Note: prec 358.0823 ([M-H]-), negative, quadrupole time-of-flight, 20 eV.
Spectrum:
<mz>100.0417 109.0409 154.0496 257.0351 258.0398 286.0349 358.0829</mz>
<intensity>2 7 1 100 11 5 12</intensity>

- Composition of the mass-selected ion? C15H12F4N3O3-
- What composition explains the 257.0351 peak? C11H5F4N2O-
- Fragment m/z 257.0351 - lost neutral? C4H7NO2
- Formula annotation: C15H13F4N3O3
- Unsaturation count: 9
- Proposed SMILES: CC(=O)N1CC(O)CC1c1nc(-c2cc(F)ccc2C(F)(F)F)no1
